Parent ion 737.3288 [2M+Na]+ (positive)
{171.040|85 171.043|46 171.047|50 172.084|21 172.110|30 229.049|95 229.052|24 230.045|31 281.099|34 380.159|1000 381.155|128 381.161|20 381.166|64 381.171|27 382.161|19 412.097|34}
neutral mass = 357.1689
formula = C19H23N3O4
smiles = Cc1cc(C(=O)N2CCCC(n3cccn3)C2)cc(C)c1OCC(=O)O
instrument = Bruker timsTOF Pro 2
collision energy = 60 eV
ccs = 259.7
